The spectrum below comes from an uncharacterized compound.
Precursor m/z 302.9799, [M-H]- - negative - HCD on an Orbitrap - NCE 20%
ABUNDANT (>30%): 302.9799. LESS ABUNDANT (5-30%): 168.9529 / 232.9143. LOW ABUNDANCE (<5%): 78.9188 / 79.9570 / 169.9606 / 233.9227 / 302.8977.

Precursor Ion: C10H12BrN2O2S-
Formula: C10H13BrN2O2S
Rdbe: 5
Groups: aniline nitrogen; sulfonamide; benzene ring; pyrrolidine; aryl bromide
Smiles: O=S(=O)(Nc1ccc(Br)cc1)N1CCCC1
Name: N-(4-bromophenyl)pyrrolidine-1-sulfonamide
